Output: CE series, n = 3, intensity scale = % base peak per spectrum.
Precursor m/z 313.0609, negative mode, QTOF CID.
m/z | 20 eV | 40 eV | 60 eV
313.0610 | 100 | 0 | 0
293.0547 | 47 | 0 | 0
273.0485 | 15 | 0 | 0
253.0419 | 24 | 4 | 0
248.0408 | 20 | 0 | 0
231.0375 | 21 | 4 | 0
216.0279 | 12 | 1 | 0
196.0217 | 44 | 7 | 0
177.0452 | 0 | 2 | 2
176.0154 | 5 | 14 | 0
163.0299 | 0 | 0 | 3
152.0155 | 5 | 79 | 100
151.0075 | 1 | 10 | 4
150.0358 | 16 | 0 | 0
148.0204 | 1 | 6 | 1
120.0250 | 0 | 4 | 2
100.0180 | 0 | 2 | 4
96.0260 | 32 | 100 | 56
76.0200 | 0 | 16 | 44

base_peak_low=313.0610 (C14H9F4N2O2-); base_peak_high=152.0155 (C7H3FNO2-)
Question: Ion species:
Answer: [M-H]-
Question: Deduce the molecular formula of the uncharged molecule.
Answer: C14H10F4N2O2
Question: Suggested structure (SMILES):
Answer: O=C(Nc1ccc(F)cc1OCC(F)F)c1ccncc1F
Question: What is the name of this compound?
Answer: N-[2-(2,2-difluoroethoxy)-4-fluorophenyl]-3-fluoropyridine-4-carboxamide
